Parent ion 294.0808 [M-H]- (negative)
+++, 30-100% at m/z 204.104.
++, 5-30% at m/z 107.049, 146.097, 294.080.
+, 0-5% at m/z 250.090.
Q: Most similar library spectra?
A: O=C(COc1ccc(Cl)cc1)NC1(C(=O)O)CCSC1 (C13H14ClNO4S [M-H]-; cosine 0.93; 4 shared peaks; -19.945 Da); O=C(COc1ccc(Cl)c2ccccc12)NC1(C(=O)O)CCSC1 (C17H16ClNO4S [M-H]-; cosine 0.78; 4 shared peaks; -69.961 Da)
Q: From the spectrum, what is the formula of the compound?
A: C14H17NO4S
Q: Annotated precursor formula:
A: C14H16NO4S-
Q: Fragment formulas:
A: 204.104 C12H14NO2-, 146.097 C10H12N-, 107.049 C7H7O-
Q: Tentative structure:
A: O=C(COc1ccccc1C)NC1(C(=O)O)CCSC1
Q: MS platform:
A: Bruker timsTOF Pro 2
Q: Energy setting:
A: 20 eV
Q: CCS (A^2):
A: 180.3
